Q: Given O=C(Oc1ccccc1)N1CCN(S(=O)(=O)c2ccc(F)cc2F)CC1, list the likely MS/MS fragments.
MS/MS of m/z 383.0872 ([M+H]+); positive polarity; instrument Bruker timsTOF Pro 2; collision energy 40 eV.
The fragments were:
176.982|100  129.015|25  113.020|11  112.063|6  141.026|5  160.987|5  289.046|4  127.050|3
247.036|2
